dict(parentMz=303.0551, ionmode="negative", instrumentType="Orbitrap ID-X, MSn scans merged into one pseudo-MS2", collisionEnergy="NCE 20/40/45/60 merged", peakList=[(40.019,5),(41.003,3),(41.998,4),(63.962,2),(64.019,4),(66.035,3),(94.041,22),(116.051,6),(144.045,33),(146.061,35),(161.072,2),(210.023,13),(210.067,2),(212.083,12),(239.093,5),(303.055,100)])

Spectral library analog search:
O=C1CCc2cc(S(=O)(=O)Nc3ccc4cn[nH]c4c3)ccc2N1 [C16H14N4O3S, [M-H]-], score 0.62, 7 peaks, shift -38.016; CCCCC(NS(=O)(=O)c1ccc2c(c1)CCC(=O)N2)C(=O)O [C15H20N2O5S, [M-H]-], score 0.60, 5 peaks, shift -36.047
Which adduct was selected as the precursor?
[M-H]-
Elemental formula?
C13H12N4O3S
Main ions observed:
146.061 C9H8NO-; 144.045 C9H6NO-; 94.041 C4H4N3-
Substructure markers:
41.998 = cyanate
Unsaturation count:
10
Structure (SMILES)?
O=C1CCc2cc(S(=O)(=O)Nc3cccnn3)ccc2N1
